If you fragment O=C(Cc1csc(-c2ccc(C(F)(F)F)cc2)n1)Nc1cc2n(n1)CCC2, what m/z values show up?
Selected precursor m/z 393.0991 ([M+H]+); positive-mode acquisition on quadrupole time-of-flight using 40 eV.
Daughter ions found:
strong (>30%): 124.0876
medium (5-30%): 242.0248 [C11H7F3NS+] 270.0199 [C12H7F3NOS+]
weak (<5%): 96.0561 [C4H6N3+]
